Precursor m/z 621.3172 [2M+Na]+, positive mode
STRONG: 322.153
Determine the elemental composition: C17H21N3O2
Instrument: Bruker timsTOF Pro 2
Energy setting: 20/40/60 eV combined
Collision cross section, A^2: 273.9
